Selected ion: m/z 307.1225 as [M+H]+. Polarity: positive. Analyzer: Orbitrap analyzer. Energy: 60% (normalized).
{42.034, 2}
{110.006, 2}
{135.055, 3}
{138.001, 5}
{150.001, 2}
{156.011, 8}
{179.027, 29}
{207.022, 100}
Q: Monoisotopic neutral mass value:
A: 306.1150
Q: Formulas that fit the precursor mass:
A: C14H18N4O2S (+0.6 ppm), C13H20ClFN2O3 (+1.9 ppm), C9H21F3N4S2 (-2.4 ppm), C9H19ClN8S (+3.4 ppm), C11H16F6N2O (-4.8 ppm); 22 CHNOPSFCl formulas within 5 ppm
Q: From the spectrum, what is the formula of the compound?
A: C14H18N4O2S
Q: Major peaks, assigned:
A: 207.022 C9H7N2O2S+; 179.027 C8H7N2OS+
Q: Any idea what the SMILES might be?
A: Cc1c(C(=O)N2CCN(C)CC2)sc2ncn(C)c(=O)c12
